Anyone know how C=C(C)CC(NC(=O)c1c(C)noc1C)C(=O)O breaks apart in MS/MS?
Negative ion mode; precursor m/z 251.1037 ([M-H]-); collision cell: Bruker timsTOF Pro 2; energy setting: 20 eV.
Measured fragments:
mz:251.104 int:100; mz:207.114 int:44; mz:96.046 int:36; mz:139.052 int:23; mz:151.051 int:12; mz:111.045 int:5
mz:152.059 int:5; mz:98.061 int:5; mz:150.093 int:4; mz:196.049 int:3; mz:82.066 int:3
